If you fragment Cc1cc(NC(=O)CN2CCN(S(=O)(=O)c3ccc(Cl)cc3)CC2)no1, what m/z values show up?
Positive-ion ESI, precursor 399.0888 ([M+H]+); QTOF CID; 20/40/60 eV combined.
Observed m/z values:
68.0496 3 C4H6N+
70.0653 4 C4H8N+
82.0526 2 C4H6N2+
83.0605 6 C4H7N2+
85.0762 2 C4H9N2+
97.0763 41 C5H9N2+
99.0919 10 C5H11N2+
111.0000 4 C6H4Cl+
111.0557 2 C5H7N2O+
139.0505 2 C6H7N2O2+
261.0458 4 C10H14ClN2O2S+
273.0463 100 C11H14ClN2O2S+
399.0888 61 C16H20ClN4O4S+
CCS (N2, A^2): 196.6
